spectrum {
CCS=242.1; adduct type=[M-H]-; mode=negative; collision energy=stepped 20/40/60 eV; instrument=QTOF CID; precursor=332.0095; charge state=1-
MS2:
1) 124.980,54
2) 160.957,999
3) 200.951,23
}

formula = C13H13Cl2NO5
smiles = C1(C(=O)O)COCCN1C(=O)COc1cc(Cl)ccc1Cl
